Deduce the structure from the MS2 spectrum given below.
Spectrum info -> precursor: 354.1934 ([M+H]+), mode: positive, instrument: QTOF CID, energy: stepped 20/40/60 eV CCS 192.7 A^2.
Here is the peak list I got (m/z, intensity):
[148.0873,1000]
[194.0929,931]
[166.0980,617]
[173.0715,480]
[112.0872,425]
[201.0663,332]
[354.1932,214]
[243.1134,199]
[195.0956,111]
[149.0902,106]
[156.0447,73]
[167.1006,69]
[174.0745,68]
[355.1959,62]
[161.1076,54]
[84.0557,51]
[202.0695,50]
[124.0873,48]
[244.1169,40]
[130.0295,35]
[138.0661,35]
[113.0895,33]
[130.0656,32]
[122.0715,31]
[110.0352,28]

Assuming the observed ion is [M+H]+, M is 354.1934 - 1.0073 = 353.1861 Da.
Against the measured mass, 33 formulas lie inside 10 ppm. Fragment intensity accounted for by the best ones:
C17H28N3O3P -2.0 ppm, 77%
C19H23N5O2 +2.7 ppm, 88%
C16H27N5O2S -6.9 ppm, 78%
C19H23N5O2 was retained as the molecular formula: +2.7 ppm, RDBE 11, best fragment agreement.
Candidate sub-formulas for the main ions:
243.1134 C14H15N2O2+, loss of C5H9N3
201.0663 C11H9N2O2+, loss of C8H15N3
173.0715 C10H9N2O+, loss of C9H15N3O
166.0980 C8H12N3O+, loss of C11H12N2O
161.1076 C10H13N2+, loss of C9H11N3O2
156.0447 C10H6NO+, loss of C9H18N4O
148.0873 C8H10N3+, loss of C11H14N2O2
112.0872 C5H10N3+, loss of C14H14N2O2
84.0557 C3H6N3+, loss of C16H18N2O2
Annotated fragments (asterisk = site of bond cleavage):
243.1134 *C(=O)CCc1nc(-c2ccc(C(C)C)cc2)no1
201.0663 *C(=O)CCc1nc(-c2ccc(*)cc2)no1
166.0980 *CCC(=O)Nc1cc(CC)n[nH]1
112.0872 *Nc1cc(CC)n[nH]1
Correct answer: CCc1cc(NC(=O)CCc2nc(-c3ccc(C(C)C)cc3)no2)[nH]n1 with formula C19H23N5O2
